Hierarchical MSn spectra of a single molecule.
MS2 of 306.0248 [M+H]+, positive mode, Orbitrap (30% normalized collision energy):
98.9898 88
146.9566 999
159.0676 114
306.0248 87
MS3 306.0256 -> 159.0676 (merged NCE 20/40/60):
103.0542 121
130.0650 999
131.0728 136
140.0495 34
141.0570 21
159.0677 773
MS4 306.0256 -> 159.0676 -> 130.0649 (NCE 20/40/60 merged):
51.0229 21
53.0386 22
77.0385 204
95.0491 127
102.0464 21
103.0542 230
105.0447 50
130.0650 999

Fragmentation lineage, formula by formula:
C14H12NO3S2+ -(C4H3O2S2)-> C10H9NO+ -(CHO)-> C9H8N+
Formula	C14H11NO3S2
Smiles	Cc1cc(=O)n(S(=O)(=O)c2cccs2)c2ccccc12
